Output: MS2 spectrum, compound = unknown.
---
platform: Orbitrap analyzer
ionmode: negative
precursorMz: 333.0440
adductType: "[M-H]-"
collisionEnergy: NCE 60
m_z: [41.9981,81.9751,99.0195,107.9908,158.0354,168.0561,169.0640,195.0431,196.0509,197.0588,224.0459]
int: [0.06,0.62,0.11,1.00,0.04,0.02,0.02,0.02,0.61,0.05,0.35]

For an [M-H]- ion, the uncharged species has mass 333.0440 + 1.0073 = 334.0513 Da.
Only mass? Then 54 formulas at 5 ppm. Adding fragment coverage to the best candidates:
C9H11F5N4O2S -3.0 ppm, 99%
C17H10N4O2S -3.5 ppm, 100%
C10H15N4O5PS +3.6 ppm, 100%
Fragment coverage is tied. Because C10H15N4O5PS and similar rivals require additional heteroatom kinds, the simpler C17H10N4O2S is chosen (-3.5 ppm; RDBE 15).
Reading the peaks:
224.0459 C12H6N3O2-, loss of C5H3NS
197.0588 C11H7N3O-, loss of C6H2NOS
196.0509 C11H6N3O-, loss of C6H3NOS
107.9908 C5H2NS-, loss of C12H7N3O2
41.9981 CNO-, loss of C16H9N3OS; cyanate
Which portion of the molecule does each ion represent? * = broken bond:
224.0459 *C(=O)Nc1ccc2nc(-c3ccco3)[nH]c2c1
197.0588 *Nc1ccc2nc(-c3ccco3)[nH]c2c1
196.0509 *Nc1ccc2nc(-c3ccco3)[nH]c2c1
107.9908 *c1sccc1C#N
The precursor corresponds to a C17H10N4O2S species with structure N#Cc1ccsc1C(=O)Nc1ccc2nc(-c3ccco3)[nH]c2c1.
